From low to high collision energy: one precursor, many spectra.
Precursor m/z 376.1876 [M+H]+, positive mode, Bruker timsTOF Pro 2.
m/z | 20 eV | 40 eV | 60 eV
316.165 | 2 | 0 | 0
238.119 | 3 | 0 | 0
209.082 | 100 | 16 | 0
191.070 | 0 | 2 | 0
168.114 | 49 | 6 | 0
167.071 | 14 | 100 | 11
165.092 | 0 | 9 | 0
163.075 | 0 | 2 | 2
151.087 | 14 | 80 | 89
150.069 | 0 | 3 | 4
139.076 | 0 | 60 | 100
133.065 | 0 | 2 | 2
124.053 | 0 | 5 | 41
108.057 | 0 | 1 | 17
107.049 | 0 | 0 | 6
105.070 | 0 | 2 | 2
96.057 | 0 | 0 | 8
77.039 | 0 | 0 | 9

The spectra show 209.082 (C11H13O4+) as the strongest signal at low energy, with 139.076 (C8H11O2+) taking its place at high energy.
{"fragments": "209.082 C11H13O4+, 168.114 C8H14N3O+, 167.071 C9H11O3+, 151.087 C8H11N2O+, 139.076 C8H11O2+", "formula": "C19H25N3O5", "smiles": "COc1ccc(C(CC(=O)O)NC(=O)c2cc(C(C)(C)C)n[nH]2)cc1OC"}
